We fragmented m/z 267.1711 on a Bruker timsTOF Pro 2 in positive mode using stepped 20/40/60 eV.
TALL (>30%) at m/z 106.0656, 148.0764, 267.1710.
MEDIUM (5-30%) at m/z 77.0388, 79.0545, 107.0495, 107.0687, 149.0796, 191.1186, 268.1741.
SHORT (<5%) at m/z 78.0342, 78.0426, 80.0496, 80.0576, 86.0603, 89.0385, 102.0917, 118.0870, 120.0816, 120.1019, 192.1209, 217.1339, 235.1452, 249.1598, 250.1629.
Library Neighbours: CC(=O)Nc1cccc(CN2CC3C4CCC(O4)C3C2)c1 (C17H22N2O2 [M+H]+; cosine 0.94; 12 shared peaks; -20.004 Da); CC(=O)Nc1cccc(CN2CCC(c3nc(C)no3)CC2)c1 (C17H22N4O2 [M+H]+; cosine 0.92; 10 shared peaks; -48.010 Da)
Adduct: [M+H]+
Neutral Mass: 266.1630
Formula: C14H22N2O3
Precursor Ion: C14H23N2O3+
Fragments: 191.1186 C11H15N2O+, 148.0764 C9H10NO+, 106.0656 C7H8N+, 79.0545 C6H7+, 77.0388 C6H5+
Diagnostic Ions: 77.0388 = phenyl
Name: N-(3-{[(2-hydroxy-3-methoxypropyl)(methyl)amino]methyl}phenyl)acetamide
Smiles: COCC(O)CN(C)Cc1cccc(NC(C)=O)c1
